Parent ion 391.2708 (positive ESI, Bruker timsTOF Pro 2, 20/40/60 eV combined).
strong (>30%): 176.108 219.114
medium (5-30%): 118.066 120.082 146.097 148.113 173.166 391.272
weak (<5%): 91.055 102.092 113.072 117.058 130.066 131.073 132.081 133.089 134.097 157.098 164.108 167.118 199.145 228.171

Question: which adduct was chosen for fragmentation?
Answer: [M+H]+
Question: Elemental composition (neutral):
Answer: C21H34N4O3
Question: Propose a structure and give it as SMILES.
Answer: CCC1CN(C(=O)NCc2ccccc2N2CCOCC2)CCN1CCOC
